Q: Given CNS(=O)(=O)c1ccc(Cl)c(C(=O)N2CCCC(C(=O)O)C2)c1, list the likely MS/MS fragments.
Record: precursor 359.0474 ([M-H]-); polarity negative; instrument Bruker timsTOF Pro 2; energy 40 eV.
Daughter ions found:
[
168.012	323 C7H6NO2S-
203.988	1000 C7H7ClNO2S-
215.122	31
315.058	199 C13H16ClN2O3S-
359.048	159 C14H16ClN2O5S-
]
Collision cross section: 172.5
